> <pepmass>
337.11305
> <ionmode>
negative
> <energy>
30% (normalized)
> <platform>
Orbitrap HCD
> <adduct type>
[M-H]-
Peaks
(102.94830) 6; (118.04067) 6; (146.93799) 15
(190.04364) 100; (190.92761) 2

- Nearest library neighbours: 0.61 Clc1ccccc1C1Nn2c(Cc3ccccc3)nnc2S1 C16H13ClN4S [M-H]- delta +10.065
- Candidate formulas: C18H18N4OS (+0.6 ppm), C8H22ClF2N6O2P (+1.4 ppm), C16H23N2O2PS (-4.3 ppm); 36 CHNOPSFCl formulas within 5 ppm
- Give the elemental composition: C18H18N4OS
- Which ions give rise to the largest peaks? 190.04364 C9H8N3S-
- Translate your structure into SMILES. CCc1ccccc1NC(=O)Cc1csc(Nc2ccccn2)n1
